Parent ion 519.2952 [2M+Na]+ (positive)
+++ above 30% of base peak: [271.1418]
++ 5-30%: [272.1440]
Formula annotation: C14H20N2O2. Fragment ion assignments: 271.1418 C14H20N2NaO2+. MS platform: Bruker timsTOF Pro 2. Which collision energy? 20 eV. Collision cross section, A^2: 225.0.
